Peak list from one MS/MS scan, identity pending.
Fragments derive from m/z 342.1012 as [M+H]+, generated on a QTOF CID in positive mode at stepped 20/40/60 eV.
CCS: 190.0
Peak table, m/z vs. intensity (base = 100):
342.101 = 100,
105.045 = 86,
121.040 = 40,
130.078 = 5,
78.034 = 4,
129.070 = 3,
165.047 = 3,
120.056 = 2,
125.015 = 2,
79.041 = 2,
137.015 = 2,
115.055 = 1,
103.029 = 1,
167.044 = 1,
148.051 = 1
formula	C18H16ClN3O2
smiles	Clc1cccc(C2(c3nc(-c4cccnc4)no3)CCOCC2)c1
